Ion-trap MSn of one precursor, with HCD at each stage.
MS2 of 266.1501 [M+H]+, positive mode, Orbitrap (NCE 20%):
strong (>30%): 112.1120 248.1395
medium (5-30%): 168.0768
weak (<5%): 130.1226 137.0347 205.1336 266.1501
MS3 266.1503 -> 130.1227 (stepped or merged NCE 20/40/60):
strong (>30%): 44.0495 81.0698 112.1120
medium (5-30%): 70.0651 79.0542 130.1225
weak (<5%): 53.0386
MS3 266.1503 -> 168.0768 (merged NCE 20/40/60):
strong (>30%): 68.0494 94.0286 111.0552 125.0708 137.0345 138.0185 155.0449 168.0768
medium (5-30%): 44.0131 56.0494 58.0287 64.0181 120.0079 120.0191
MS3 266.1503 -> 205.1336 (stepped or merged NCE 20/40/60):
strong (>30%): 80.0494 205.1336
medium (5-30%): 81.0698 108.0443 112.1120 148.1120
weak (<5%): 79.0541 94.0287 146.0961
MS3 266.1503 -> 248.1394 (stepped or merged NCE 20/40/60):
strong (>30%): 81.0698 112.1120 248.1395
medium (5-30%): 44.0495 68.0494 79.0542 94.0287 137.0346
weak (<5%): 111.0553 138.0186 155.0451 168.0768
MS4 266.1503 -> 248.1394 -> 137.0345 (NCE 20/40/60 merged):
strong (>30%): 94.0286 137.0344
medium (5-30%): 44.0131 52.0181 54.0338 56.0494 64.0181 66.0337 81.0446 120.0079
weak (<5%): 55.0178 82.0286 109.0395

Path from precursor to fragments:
C13H20N3O3+ -(C6H4N2O2)-> C7H16NO+
C13H20N3O3+ -(C6H10O)-> C7H10N3O2+
C13H20N3O3+ -(CH3NO2)-> C12H17N2O+
C13H20N3O3+ -(H2O)-> C13H18N3O2+ -(C7H13N)-> C6H5N2O2+
Formula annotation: C13H19N3O3. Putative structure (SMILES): CN(CC1(O)CCCC1)C(=O)c1cc(C(N)=O)c[nH]1.
